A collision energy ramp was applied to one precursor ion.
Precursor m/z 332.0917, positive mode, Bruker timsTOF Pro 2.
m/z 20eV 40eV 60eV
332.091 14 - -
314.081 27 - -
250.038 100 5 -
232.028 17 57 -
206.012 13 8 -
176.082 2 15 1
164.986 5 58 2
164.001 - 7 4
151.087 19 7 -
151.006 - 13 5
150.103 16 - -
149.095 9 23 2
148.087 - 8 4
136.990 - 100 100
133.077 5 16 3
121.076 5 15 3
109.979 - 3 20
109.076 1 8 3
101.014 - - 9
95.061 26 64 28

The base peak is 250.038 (C11H9ClN3O2+) when the collision energy is low and 136.990 (C6H2ClN2+) when it is high.
- What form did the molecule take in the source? [M+H]+
- Major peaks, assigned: 314.081 C15H13ClN5O+, 250.038 C11H9ClN3O2+, 232.028 C11H7ClN3O+, 206.012 C9H5ClN3O+, 176.082 C9H10N3O+, 164.986 C7H2ClN2O+, 151.087 C8H11N2O+, 151.006 C7H4ClN2+
- Formula: C15H14ClN5O2
- Output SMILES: Cn1cc(C2OCCC2NC(=O)c2ncc(C#N)cc2Cl)cn1
